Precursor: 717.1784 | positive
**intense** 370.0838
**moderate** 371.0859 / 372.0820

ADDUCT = [2M+Na]+
FORMULA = C16H17N3O4S
INSTRUMENT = Bruker timsTOF Pro 2
COLLISION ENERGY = 20/40/60 eV combined
CCS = 258.9
